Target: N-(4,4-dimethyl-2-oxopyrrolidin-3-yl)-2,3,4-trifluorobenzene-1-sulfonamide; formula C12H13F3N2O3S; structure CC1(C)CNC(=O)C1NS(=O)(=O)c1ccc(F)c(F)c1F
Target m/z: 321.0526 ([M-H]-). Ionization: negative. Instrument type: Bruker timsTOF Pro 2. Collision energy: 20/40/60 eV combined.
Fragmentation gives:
91.000|4;111.006|33;113.021|6 <C6H3F2->;129.016|5;131.012|85 <C6H2F3->;176.983|10 <C6H3F2O2S->;190.066|2;194.974|10 <C6H2F3O2S->;202.055|2;301.047|20 <C12H11F2N2O3S->;321.053|100 <C12H12F3N2O3S->
